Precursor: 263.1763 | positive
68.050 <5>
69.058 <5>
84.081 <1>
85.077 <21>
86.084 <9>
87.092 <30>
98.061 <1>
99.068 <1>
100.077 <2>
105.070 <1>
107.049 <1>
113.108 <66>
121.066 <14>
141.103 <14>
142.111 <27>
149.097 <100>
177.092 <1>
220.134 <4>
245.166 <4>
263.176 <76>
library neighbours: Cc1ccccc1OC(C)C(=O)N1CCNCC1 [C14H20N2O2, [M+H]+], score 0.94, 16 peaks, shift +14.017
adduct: [M+H]+
formula: C15H22N2O2
smiles: C(C)(Oc1ccccc1CC)C(=O)N1CCNCC1
instrument: Bruker timsTOF Pro 2
collision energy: 20 eV
ccs: 162.2
